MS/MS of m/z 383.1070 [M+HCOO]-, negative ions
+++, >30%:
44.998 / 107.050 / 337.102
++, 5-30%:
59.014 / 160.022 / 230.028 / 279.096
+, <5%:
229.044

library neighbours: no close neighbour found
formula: C19H18N2O2S
precursor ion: C20H19N2O4S-
smiles: Cc1ccccc1OCC(=O)NCc1cncc(-c2ccsc2)c1
instrument: Orbitrap ID-X, MSn scans merged into one pseudo-MS2
collision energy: merged NCE 15/20/40/60
